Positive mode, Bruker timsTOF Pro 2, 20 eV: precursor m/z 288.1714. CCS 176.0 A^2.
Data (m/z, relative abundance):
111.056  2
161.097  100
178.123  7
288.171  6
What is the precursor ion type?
[M+H]+
Neutral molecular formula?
C16H21N3O2
Annotated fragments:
178.123 C11H16NO+, 161.097 C11H13O+
Top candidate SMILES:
Cc1noc(CCNC(=O)c2ccc(C(C)(C)C)cc2)n1
